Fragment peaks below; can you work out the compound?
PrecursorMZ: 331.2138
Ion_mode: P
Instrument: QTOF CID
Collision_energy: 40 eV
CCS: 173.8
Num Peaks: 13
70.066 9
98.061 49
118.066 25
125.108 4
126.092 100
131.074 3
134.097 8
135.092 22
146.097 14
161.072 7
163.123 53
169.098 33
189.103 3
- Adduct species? [M+H]+
- Neutral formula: C18H26N4O2
- Structural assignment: c1ccc(NC2CCN(C(=O)NCCCN3CCCC3=O)C2)cc1
